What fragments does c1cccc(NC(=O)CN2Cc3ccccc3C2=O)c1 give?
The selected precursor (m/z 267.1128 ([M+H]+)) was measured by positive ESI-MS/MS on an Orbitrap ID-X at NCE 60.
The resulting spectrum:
masses: [91.0539,109.0645,118.0648,119.0488,146.0596]
heights: [29,4,5,11,100]
label: ["C7H7+",null,"C8H8N+","C8H7O+","C9H8NO+"]
